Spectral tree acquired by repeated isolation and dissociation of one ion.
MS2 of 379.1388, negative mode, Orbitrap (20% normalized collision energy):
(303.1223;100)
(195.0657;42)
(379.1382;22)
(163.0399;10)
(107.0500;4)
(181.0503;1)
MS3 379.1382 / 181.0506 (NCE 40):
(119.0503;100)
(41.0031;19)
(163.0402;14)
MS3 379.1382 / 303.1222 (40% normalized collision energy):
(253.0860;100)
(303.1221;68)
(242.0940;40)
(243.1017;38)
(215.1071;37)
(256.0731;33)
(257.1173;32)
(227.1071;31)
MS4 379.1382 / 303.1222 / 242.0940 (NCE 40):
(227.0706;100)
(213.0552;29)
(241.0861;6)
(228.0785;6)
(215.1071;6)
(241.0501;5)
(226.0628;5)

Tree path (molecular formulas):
C19H23O8-, minus C10H14O4 gives C9H9O4-
C19H23O8-, minus C2H4O3 gives C17H19O5-, minus C2H5O2 gives C15H14O3-
ADDUCT	[M-H]-
FORMULA	C19H24O8
CLASS	Benzoic acids and derivatives
SMILES	CC1=C(Oc2cc(C)c(C(=O)OC)c(O)c2C)C(O)C(C)(OC)C(O)C1=O
NAME	methyl 4-(4,6-dihydroxy-5-methoxy-2,5-dimethyl-3-oxocyclohexen-1-yl)oxy-2-hydroxy-3,6-dimethylbenzoate
